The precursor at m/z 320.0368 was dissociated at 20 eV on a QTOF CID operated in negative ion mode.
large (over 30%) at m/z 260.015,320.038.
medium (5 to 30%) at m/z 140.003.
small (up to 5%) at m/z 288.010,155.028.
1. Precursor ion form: [M-H]-
2. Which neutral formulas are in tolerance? C12H16ClNO5S (+1.0 ppm), C8H9F2N7O3S (-4.6 ppm), C11H13F2N3O2S2 (+7.3 ppm), C8H20NO6PS2 (-9.0 ppm); 83 CHNOPSFCl formulas within 10 ppm
3. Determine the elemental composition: C12H16ClNO5S
4. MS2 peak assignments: 288.010 C11H11ClNO4S-, 260.015 C10H11ClNO3S-
5. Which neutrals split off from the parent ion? CH4O (methanol) to 288.010
6. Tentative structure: COC(=O)C(C)(C)NS(=O)(=O)c1ccc(OC)c(Cl)c1
